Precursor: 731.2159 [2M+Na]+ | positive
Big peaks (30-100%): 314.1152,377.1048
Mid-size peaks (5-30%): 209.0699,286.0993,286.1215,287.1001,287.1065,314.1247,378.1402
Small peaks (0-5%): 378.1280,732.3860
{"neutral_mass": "354.1150", "formula": "C18H18N4O2S", "precursor_ion": "C36H36N8NaO4S2+", "instrument": "Bruker timsTOF Pro 2", "collision_energy": "40 eV", "ccs": "261.1"}
